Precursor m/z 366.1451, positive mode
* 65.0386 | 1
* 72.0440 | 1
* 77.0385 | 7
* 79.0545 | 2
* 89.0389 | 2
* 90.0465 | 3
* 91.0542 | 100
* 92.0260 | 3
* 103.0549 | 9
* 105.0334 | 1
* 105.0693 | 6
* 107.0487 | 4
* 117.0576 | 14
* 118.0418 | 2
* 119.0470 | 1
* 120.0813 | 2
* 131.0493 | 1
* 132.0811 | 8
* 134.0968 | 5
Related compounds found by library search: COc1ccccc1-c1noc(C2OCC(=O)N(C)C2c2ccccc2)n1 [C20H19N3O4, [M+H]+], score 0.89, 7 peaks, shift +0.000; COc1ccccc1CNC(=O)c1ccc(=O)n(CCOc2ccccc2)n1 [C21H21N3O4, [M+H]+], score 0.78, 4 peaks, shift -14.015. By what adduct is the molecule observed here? [M+H]+. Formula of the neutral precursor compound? C20H19N3O4. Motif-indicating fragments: 91.0542 = benzyl/tropylium; 77.0385 = phenyl. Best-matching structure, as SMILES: COc1cccc(-c2noc(C3OCC(=O)N(C)C3c3ccccc3)n2)c1. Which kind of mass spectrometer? Bruker timsTOF Pro 2. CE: 60 eV. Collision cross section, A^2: 192.3.
